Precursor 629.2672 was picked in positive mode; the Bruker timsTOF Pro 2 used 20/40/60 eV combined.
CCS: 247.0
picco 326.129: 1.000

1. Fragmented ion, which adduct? [2M+Na]+
2. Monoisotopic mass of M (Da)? 303.1383
3. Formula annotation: C16H18FN3O2
